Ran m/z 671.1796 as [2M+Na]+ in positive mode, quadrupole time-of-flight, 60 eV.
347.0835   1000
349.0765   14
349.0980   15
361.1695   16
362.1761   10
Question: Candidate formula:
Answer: C15H17FN2O3S
Question: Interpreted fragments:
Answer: 347.0835 C15H17FN2NaO3S+
